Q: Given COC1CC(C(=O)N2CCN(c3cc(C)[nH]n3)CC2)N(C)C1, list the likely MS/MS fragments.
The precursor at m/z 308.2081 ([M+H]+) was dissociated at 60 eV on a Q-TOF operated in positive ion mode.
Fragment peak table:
67.0424:8 80.0502:3 82.0657:100 114.0917:9
